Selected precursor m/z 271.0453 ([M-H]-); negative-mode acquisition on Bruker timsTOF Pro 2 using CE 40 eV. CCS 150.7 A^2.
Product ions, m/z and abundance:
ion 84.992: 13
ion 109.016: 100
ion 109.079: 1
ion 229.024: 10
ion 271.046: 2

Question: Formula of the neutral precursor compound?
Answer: C10H7F3N4O2
Question: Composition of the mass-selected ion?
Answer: C10H6F3N4O2-
Question: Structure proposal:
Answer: O=C(Nc1nnc[nH]1)c1ccc(OC(F)(F)F)cc1
